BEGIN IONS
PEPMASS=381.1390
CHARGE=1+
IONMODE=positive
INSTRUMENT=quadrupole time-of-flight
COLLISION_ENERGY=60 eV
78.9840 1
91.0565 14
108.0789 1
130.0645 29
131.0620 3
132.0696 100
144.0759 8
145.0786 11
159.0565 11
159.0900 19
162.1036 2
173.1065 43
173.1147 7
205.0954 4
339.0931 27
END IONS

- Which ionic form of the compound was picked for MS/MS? [M+H]+
- Anyone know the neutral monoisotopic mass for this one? 380.1307
- Fragment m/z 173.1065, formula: C11H13N2+
- Identify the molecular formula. C20H20N4O2S
- What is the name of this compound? 1-cyclopropyl-4-[(1-phenyl-1H-pyrazol-4-yl)sulfonyl]-1,2,3,4-tetrahydroquinoxaline
- Write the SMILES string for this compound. O=S(=O)(c1cnn(-c2ccccc2)c1)N1CCN(C2CC2)c2ccccc21
